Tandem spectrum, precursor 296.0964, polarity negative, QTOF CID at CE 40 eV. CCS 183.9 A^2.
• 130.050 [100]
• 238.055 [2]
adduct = [M-H]-
candidate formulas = C12H13F2N5O2 (-0.2 ppm), C14H19NO4S (+0.7 ppm), C9H17ClF5N3 (+1.9 ppm), C12H16FN5OS (-7.7 ppm), C13H22Cl2FNO (-8.7 ppm); 33 CHNOPSFCl formulas within 10 ppm
formula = C14H19NO4S
fragments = 130.050 C5H8NO3-
name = 4-[4-(5-methylthiophen-2-yl)butanoyl]morpholine-2-carboxylic acid
smiles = Cc1ccc(CCCC(=O)N2CCOC(C(=O)O)C2)s1
